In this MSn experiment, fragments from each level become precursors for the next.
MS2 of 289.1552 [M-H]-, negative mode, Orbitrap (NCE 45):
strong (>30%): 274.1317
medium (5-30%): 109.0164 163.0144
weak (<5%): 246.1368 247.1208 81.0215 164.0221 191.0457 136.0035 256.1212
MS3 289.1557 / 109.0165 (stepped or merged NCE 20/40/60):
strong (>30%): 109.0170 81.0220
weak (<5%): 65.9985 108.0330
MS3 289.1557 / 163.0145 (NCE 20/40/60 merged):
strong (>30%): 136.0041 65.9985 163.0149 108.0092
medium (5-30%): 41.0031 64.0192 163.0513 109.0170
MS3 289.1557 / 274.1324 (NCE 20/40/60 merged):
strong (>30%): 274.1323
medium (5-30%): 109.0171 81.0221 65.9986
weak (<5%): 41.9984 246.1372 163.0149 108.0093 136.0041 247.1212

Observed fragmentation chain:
C16H21N2O3-, minus C11H18NO gives C5H3NO2-
C16H21N2O3-, minus C9H18 gives C7H3N2O3-
C16H21N2O3-, minus CH3 gives C15H18N2O3-
formula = C16H22N2O3
smiles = COc1c[nH]c(C(=O)NC2CC2C2CCCCC2)cc1=O
